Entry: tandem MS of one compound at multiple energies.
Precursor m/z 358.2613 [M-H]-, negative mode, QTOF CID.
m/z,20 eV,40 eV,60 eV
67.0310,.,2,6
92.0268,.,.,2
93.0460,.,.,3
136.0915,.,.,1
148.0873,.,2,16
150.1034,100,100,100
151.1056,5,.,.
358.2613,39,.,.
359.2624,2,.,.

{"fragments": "150.1034 C8H12N3-; 148.0873 C8H10N3-", "formula": "C20H33N5O", "smiles": "C1CCCC(c2cc[nH]n2)N1C(=O)NCC1CCCN1C1CCCCC1"}
